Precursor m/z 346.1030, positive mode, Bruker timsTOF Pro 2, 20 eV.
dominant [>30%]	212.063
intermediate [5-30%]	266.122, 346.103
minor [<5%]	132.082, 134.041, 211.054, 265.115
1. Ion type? [M+H]+
2. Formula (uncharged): C17H16FN3O2S
3. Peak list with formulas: 266.122 C17H15FN2+
4. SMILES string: N#Cc1ccc(CN2CCCc3ccc(S(N)(=O)=O)cc32)c(F)c1
